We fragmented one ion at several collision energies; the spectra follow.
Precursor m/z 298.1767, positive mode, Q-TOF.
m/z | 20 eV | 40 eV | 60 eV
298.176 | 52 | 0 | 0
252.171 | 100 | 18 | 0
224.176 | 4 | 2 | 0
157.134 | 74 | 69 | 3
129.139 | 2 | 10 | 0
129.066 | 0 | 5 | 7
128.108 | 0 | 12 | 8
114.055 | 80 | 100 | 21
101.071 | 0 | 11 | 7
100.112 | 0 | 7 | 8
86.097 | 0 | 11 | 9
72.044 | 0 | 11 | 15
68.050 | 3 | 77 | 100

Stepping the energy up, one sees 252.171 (C13H22N3O2+) lose its lead to 68.050 (C4H6N+).
ADDUCT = [M+H]+
FRAGMENTS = 252.171 C13H22N3O2+; 157.134 C8H17N2O+; 129.139 C7H17N2+; 128.108 C7H14NO+; 114.055 C5H8NO2+; 101.071 C4H9N2O+; 86.097 C5H12N+; 72.044 C3H6NO+
FORMULA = C14H23N3O4
SMILES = C1(=O)CN(C(=O)C2CCC(C(=O)O)N2)CCN1CC(C)C
